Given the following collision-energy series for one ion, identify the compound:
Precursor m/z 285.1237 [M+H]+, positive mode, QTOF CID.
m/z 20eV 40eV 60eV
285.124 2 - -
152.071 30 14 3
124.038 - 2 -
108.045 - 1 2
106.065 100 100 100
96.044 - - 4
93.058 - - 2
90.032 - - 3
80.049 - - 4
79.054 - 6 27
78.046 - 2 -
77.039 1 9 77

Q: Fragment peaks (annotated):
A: 152.071 C8H10NO2+, 106.065 C7H8N+, 79.054 C6H7+, 77.039 C6H5+
Q: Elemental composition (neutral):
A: C16H16N2O3
Q: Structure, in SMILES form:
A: O=C(CNc1ccccc1)Nc1cccc2c1OCCO2
